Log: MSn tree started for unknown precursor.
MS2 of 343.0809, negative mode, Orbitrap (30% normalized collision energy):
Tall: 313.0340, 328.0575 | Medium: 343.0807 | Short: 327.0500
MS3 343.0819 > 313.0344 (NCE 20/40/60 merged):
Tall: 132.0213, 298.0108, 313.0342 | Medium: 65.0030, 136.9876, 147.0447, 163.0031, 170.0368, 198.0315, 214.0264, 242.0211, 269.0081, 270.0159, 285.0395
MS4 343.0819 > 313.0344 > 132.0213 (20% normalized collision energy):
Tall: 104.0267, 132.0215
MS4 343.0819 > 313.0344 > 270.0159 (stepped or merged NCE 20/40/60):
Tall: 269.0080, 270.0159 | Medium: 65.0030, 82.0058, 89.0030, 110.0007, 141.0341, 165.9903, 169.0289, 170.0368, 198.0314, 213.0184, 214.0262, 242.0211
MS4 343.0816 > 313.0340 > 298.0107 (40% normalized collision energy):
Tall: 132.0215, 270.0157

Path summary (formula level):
C18H15O7- -(C2H6)-> C16H9O7- -(C8H5O5)-> C8H4O2-
C18H15O7- -(C2H6)-> C16H9O7- -(C2H3O)-> C14H6O6-
C18H15O7- -(C2H6)-> C16H9O7- -(CH3)-> C15H6O7-
Q: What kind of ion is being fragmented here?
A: [M-H]-
Q: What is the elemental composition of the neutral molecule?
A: C18H16O7
Q: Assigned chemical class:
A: Flavonoids / O-methylated flavonoids
Q: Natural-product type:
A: Shikimates and Phenylpropanoids > Flavonoids
Q: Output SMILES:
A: COc1ccc(-c2cc(=O)c3c(O)c(OC)c(O)cc3o2)cc1OC
Q: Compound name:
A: Eupatilin
